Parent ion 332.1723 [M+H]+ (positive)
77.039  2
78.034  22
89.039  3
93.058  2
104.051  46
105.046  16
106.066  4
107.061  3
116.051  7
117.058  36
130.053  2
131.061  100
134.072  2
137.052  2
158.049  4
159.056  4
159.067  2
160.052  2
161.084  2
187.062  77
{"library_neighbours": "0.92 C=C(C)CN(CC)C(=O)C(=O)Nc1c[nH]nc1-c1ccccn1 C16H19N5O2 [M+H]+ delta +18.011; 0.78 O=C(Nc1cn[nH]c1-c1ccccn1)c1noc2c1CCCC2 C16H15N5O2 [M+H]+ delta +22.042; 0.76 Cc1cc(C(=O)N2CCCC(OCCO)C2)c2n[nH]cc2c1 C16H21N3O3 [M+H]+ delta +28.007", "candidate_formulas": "C15H29Cl2F2N (+1.5 ppm), C16H21N5O3 (+1.8 ppm), C11H21F4N5O2 (+5.7 ppm), C8H26ClN9OS (-5.8 ppm), C11H19F2N9O (-9.2 ppm); 36 CHNOPSFCl formulas within 10 ppm", "formula": "C16H21N5O3", "fragments": "187.062 C9H7N4O+; 106.066 C7H8N+; 78.034 C5H4N+", "smiles": "CC(C)(C)C(O)CNC(=O)C(=O)Nc1c[nH]nc1-c1ccccn1", "name": "N-(2-hydroxy-3,3-dimethylbutyl)-N'-[3-(pyridin-2-yl)-1H-pyrazol-4-yl]ethanediamide", "instrument": "Bruker timsTOF Pro 2", "collision_energy": "60 eV", "ccs": "187.9"}
